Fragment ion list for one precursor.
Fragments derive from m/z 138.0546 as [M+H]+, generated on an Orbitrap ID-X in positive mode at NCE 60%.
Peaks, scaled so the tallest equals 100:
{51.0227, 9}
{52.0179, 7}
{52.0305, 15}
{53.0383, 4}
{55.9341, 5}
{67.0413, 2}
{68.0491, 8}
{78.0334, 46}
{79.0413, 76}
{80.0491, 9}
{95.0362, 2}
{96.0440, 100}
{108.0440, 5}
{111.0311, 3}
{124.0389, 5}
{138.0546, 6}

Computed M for [M+H]+: 138.0546 - 1.0073 = 137.0473
Note: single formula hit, C7H7NO2, err -2.6 ppm, RDBE 5 (window 5 ppm).
Peak-by-peak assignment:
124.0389 C6H6NO2+, loss of CH2
108.0440 C6H6NO+, loss of formaldehyde (CH2O)
96.0440 C5H6NO+, loss of C2H2O
80.0491 C5H6N+, loss of C2H2O2
79.0413 C5H5N+, loss of C2H3O2
78.0334 C5H4N+, loss of C2H4O2
Biosynthetic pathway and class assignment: Alkaloids > Nicotinic acid alkaloids
The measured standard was Methyl nicotinate (C7H7NO2), SMILES COC(=O)c1cccnc1.
